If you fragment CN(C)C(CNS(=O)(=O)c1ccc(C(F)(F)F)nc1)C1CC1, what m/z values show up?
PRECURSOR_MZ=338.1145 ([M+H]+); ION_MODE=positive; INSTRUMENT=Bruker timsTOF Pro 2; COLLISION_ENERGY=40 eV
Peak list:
#|Peak m/z|I|Annotation
1|67.055|2|C5H7+
2|82.065|3|C5H8N+
3|126.016|2|
4|146.022|100|C6H3F3N+
5|209.984|17|C6H3F3NO2S+
6|239.010|6|C7H6F3N2O2S+
CCS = 175.4
